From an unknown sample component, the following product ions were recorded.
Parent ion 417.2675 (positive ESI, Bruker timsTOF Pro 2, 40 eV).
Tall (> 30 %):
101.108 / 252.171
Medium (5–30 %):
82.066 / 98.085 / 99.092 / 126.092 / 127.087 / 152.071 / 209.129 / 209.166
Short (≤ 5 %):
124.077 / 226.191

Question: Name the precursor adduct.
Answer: [M+H]+
Question: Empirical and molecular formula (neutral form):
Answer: C23H33FN4O2
Question: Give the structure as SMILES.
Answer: CN1CCN(C(=O)CC2CCN(C(=O)NC3CC(c4cccc(F)c4)C3)CC2)CC1
